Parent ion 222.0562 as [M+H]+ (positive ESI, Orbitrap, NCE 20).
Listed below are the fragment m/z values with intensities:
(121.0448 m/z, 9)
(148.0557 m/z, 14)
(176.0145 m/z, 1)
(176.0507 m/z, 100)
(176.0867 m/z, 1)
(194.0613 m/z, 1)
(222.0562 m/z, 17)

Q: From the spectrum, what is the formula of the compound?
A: C11H8FNO3
Q: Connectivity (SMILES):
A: O=C(O)Cc1coc(-c2ccc(F)cc2)n1
